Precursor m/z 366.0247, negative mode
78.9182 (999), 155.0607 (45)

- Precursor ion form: [M-H]-
- Molecular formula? C18H14BrN3O
- Assign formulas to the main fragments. 155.0607 C10H7N2-; 78.9182 Br-
- Which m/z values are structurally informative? 78.9182 = bromide
- Which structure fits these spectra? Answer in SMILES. O=C(NCc1ccccc1Br)c1ccc(-c2cccnc2)nc1
- What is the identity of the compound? N-[(2-BROMOPHENYL)METHYL]-[2,3'-BIPYRIDINE]-5-CARBOXAMIDE
- Which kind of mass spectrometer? Orbitrap ID-X
- Collision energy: NCE 30%
